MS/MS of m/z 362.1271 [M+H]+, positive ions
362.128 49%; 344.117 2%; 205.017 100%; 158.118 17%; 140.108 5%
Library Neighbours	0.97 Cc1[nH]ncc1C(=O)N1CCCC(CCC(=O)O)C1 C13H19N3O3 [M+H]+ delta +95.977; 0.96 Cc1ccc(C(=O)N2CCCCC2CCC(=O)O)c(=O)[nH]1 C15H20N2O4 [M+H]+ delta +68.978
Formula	C18H20ClN3O3
Precursor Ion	C18H21ClN3O3+
Fragments	205.017 C10H6ClN2O+; 158.118 C8H16NO2+; 140.108 C8H14NO+
Smiles	O=C(O)CCC1CCCN(C(=O)c2c[nH]nc2-c2cccc(Cl)c2)C1
Instrument	Bruker timsTOF Pro 2
Collision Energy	20 eV
Ccs	182.7
